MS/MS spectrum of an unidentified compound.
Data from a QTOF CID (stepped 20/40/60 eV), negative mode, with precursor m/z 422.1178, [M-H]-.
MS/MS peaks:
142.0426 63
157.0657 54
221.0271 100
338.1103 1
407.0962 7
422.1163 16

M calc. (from [M-H]-): 422.1178 + 1.0073 = 423.1251 Da
Filtering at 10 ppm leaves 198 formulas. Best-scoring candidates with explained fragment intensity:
C14H17N9O7 0.0 ppm, 100%
C22H21N3O4S -0.5 ppm, 100%
C25H17F4NO +1.1 ppm, 100%
Fragments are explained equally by C22H21N3O4S and C14H17N9O7; identified formula C22H21N3O4S (-0.5 ppm, RDBE 14).
Can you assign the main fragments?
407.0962 C21H17N3O4S-, loss of a methyl radical (CH3)
221.0271 C11H9O3S-, loss of C11H11N3O
157.0657 C11H9O-, loss of C11H11N3O3S
With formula C22H21N3O4S, the structure that explains the spectrum is COc1ccc(S(=O)(=O)Nc2c(C)n(C)n(-c3ccccc3)c2=O)c2ccccc12.
